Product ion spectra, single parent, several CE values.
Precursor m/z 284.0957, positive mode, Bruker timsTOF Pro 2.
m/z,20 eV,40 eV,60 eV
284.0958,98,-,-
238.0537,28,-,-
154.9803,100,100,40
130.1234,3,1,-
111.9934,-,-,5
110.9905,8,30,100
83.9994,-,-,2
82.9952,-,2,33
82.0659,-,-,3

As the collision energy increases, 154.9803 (C6H3O3S+) gives way to 110.9905 (C5H3OS+) as the dominant ion.
What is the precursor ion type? [M+H]+. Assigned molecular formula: C13H17NO4S. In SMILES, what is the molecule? CCOCC1CCN(C(=O)c2ccc(C(=O)O)s2)C1. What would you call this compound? 5-[3-(ethoxymethyl)pyrrolidine-1-carbonyl]thiophene-2-carboxylic acid.
